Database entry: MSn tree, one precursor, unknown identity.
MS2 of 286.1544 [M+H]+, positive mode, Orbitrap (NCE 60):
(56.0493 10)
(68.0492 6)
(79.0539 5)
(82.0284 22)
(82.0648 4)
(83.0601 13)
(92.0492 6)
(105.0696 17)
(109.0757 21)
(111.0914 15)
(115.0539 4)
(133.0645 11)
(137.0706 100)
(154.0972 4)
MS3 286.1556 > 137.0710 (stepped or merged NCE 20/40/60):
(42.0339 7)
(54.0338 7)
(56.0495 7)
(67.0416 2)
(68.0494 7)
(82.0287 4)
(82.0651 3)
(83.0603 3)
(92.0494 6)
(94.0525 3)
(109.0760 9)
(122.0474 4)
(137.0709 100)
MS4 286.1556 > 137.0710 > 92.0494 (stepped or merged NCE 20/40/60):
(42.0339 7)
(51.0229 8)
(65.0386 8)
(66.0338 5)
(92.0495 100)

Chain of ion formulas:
C16H20N3O2+ -(C9H11NO)-> C7H9N2O+ -(CH3NO)-> C6H6N+
Molecular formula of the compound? C16H19N3O2. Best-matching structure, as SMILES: CCc1nn(C)cc1C(=O)NC1c2ccccc2CC1O.
